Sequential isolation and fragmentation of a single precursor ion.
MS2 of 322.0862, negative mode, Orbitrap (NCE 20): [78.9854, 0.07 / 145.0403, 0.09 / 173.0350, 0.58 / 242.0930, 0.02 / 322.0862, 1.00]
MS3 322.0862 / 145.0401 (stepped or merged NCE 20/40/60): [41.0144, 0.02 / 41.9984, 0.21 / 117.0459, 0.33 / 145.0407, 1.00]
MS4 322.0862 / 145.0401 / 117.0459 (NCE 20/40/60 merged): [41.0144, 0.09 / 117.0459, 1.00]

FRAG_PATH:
C14H16N3O4S-, minus C6H11NO3S gives C8H5N2O-, minus CO gives C7H5N2-
{"adduct": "[M-H]-", "formula": "C14H17N3O4S", "smiles": "CS(=O)(=O)C1CCN(C(=O)Cn2c(=O)[nH]c3ccccc32)C1"}
